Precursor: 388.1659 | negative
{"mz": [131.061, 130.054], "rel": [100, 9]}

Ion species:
[M+Cl]-
Formula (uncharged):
C18H23N7O
Output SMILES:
CCn1c(CCNC(=O)C2Cn3c(C)nnc3CN2)nc2ccccc21
Instrument:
Bruker timsTOF Pro 2
Collision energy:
60 eV
Collision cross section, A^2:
196.4
